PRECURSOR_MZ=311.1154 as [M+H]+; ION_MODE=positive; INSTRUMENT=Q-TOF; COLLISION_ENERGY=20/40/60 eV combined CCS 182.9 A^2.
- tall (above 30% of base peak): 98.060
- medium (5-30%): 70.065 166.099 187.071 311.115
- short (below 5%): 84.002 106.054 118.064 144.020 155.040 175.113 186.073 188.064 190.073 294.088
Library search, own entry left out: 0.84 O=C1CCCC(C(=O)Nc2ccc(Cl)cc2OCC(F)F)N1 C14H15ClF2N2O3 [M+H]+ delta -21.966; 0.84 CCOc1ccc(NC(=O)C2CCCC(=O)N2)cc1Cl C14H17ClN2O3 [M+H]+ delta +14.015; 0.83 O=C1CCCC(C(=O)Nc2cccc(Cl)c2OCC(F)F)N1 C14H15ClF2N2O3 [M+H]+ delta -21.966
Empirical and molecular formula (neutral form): C15H19ClN2O3
What's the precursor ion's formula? C15H20ClN2O3+
Major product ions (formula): 294.088 C15H17ClNO3+; 190.073 C10H10N2O2+; 118.064 C8H8N+; 98.060 C5H8NO+; 70.065 C4H8N+
Write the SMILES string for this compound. CC(C)Oc1ccc(NC(=O)C2CCCC(=O)N2)c(Cl)c1
